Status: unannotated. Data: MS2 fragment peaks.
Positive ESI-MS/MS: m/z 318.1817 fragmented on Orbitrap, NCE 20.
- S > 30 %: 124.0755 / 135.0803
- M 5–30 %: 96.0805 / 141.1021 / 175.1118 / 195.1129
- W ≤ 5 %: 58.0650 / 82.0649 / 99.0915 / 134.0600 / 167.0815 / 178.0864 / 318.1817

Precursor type [M+H]+; M(neutral) = 318.1817 - 1.0073 = 317.1744 Da.
5 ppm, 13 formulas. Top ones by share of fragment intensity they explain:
C10H23N9OS -0.6 ppm, 96%
C17H23N3O3 +1.5 ppm, 100%
C14H24FN3O4 -2.1 ppm, 94%
C12H24ClN7O +4.2 ppm, 96%
C11H24N7O2P +4.8 ppm, 100%
Coverage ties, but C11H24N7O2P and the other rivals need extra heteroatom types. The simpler C17H23N3O3 is right (+1.5 ppm; RDBE 8).
My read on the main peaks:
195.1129 C10H15N2O2+, loss of C7H9NO
167.0815 C8H11N2O2+, loss of C9H13NO
141.1021 C7H13N2O+, loss of C10H11NO2
135.0803 C9H11O+, loss of C8H13N3O2
124.0755 C7H10NO+, loss of C10H14N2O2
96.0805 C6H10N+, loss of C11H14N2O3
58.0650 C3H8N+, loss of C14H16N2O3
Substructure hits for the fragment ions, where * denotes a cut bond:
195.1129 *NC(=O)NCc1cc(C)cc(OC)c1
167.0815 *C(=O)NC1CC(=O)N(C2CC2)C1
141.1021 *NC1CC(=O)N(C2CC2)C1
135.0803 *Cc1cc(C)cc(OC)c1
Output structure COc1cc(C)cc(CNC(=O)NC2CC(=O)N(C3CC3)C2)c1, formula C17H23N3O3.
